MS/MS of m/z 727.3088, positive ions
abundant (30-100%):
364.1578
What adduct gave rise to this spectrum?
[2M+H]+
Candidate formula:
C19H25NO4S
Sum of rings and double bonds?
8
SMILES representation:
CS(=O)(=O)c1ccc(OCC(=O)NC23CC4CC(CC(C4)C2)C3)cc1
State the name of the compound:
N-(adamantan-1-yl)-2-(4-methanesulfonylphenoxy)acetamide
MS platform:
Bruker timsTOF Pro 2
Which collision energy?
20 eV
CCS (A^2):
266.7
